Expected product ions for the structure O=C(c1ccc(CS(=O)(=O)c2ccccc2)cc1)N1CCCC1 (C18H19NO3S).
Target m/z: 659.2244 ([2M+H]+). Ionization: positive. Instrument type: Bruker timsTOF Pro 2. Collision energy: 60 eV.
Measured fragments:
- abundant: 189.1153 [C12H15NO+]; 330.1167 [C18H20NO3S+]
- less abundant: 188.1076 [C12H14NO+]; 118.0416 [C8H6O+]
- low abundance: 160.1120 [C11H14N+]; 259.0436 [C14H11O3S+]
CCS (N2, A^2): 250.1
